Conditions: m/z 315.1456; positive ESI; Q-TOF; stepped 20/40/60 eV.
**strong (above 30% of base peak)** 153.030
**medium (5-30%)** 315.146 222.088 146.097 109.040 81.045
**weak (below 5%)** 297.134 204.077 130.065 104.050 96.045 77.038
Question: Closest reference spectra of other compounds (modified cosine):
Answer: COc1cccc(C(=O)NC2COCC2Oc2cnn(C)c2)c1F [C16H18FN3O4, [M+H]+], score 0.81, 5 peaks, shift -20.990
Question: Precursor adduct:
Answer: [M+H]+
Question: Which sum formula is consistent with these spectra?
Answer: C16H18N4O3
Question: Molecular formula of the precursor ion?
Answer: C16H19N4O3+
Question: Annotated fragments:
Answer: 297.134 C16H17N4O2+, 222.088 C10H12N3O3+, 204.077 C10H10N3O2+, 153.030 C6H5N2O3+, 146.097 C10H12N+, 109.040 C5H5N2O+, 104.050 C7H6N+, 81.045 C4H5N2+
Question: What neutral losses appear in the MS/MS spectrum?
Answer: H2O (water) to 297.134
Question: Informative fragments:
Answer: 77.038 = phenyl
Question: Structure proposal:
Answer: Cn1nc(C(=O)O)cc1C(=O)NC1CC(Nc2ccccc2)C1
